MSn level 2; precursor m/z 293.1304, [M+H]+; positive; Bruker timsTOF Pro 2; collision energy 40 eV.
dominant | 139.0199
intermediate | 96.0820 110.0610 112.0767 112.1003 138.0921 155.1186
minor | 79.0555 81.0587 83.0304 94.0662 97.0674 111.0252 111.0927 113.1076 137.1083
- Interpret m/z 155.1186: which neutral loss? C7H3FO2
- Candidate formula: C15H17FN2O3
- Notes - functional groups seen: amide; phenol; benzene ring; aryl fluoride
- Canonical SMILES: Cc1noc(C)c1CCCNC(=O)c1c(O)cccc1F
